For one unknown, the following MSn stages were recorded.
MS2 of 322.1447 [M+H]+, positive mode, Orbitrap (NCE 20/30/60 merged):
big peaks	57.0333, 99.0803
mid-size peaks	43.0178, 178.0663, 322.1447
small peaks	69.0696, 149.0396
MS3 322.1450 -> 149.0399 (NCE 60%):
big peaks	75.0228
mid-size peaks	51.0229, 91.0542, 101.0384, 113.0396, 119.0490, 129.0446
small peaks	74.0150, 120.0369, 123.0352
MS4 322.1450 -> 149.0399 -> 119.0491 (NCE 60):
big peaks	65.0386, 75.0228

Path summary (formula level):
C17H21FNO4+ -(C8H15NO3)-> C9H6FO+
{"formula": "C17H20FNO4", "smiles": "CC1(C(=O)N2CCc3cc(F)c(C(=O)O)cc3C2)CCCOC1"}
